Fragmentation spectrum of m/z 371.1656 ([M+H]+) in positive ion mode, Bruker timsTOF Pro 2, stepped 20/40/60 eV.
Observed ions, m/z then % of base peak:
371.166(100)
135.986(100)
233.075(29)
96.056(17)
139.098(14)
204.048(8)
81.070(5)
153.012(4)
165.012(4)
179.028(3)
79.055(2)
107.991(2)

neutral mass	370.1576
precursor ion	C18H23N6OS+
fragments	233.075 C12H13N2OS+, 204.048 C11H10NOS+, 165.012 C7H5N2OS+, 153.012 C6H5N2OS+, 139.098 C6H11N4+, 135.986 C6H2NOS+, 96.056 C4H6N3+, 81.070 C6H9+
formula	C18H22N6OS
rdbe	11
groups	amide; tertiary amine; aniline nitrogen; nitrile; thiophene; pyrimidine
name	2-(4-{[(4-aminopyrimidin-2-yl)methyl](methyl)amino}azepane-1-carbonyl)thiophene-3-carbonitrile
smiles	Nc1ccnc(CN(C)C2CCCN(C(=O)c3sccc3C#N)CC2)n1
